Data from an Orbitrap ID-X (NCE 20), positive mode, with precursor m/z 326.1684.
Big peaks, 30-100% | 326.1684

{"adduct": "[M+H]+", "neutral_mass": "325.1613", "formula": "C19H23N3S"}
